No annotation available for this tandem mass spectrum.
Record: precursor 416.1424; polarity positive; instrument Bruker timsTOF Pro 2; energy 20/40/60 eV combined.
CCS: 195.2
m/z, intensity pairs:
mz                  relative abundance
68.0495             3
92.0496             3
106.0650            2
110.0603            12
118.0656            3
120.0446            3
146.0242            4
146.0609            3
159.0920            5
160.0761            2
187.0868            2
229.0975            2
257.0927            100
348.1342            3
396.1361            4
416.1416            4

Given [M+H]+, one obtains M = 416.1424 - 1.0073 = 415.1351 Da.
Formula: C21H19F2N3O4, +1.8 ppm, RDBE 13 (one of 169 candidates at 10 ppm).
With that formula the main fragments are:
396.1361 C21H19FN3O4+, loss of hydrogen fluoride (FH)
348.1342 C20H18N3O3+, loss of CH2F2O
146.0242 C8H4NO2+, loss of C13H16F2N2O2
118.0656 C8H8N+, loss of C13H12F2N2O4
110.0603 C6H8NO+, loss of C15H12F2N2O3
Assign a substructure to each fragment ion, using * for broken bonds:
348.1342 *c1cccc(NC(=O)c2cccc(NC(=O)Cc3c(C)noc3C)c2)c1
146.0242 *C(=O)Nc1cccc(C(*)=O)c1
110.0603 *Cc1c(C)noc1C
Structure: c1cc(NC(=O)Cc2c(C)noc2C)cc(C(=O)Nc2cccc(OC(F)F)c2)c1 (C21H19F2N3O4).
